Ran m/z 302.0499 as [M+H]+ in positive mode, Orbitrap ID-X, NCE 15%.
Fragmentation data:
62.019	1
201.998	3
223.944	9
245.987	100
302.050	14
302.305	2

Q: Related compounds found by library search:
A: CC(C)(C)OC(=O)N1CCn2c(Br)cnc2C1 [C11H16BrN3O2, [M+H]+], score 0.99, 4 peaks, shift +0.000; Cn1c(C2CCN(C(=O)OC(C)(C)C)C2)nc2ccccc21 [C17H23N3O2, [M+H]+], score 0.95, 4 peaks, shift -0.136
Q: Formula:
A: C11H16BrN3O2
Q: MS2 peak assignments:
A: 245.987 C7H9BrN3O2+
Q: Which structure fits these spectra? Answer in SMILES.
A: CC(C)(C)OC(=O)N1CCn2cnc(Br)c2C1
